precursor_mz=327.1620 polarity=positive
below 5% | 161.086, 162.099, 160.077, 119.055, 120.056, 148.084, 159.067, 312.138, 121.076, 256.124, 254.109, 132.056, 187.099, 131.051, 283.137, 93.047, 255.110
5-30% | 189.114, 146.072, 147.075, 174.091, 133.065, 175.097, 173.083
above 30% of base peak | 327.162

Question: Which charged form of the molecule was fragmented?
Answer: [M+H]+
Question: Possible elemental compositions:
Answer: C12H27ClN4O2S (+1.2 ppm), C18H19FN4O (+1.3 ppm), C8H20F2N10S (-4.3 ppm), C12H24ClFN4O3 (+8.1 ppm), C20H22O4 (+8.9 ppm); 41 CHNOPSFCl formulas within 10 ppm
Question: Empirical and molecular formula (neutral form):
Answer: C18H19FN4O
Question: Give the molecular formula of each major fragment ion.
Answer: 189.114 C10H13N4+, 175.097 C9H11N4+, 173.083 C9H9N4+, 160.077 C10H10NO+, 159.067 C8H7N4+, 146.072 C8H8N3+, 133.065 C9H9O+, 120.056 C6H6N3+
Question: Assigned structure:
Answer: c12ncnc(N3CCOC(c4ccccc4F)C3)c1c(CC)c[nH]2
Question: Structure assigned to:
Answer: 4-{5-ethyl-7H-pyrrolo[2,3-d]pyrimidin-4-yl}-2-(2-fluorophenyl)morpholine
Question: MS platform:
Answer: Bruker timsTOF Pro 2
Question: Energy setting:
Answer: stepped 20/40/60 eV
Question: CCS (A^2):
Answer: 177.8
